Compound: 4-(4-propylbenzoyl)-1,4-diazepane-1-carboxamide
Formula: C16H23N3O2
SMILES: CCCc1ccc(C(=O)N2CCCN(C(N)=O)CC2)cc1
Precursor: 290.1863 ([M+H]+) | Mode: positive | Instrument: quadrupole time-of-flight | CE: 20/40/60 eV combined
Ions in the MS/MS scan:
dominant	147.081 [C10H11O+]	91.054 [C7H7+]
intermediate	290.187 [C16H24N3O2+]	273.160 [C16H21N2O2+]	247.181 [C15H23N2O+]	119.086 [C9H11+]
minor	117.070 [C9H9+]
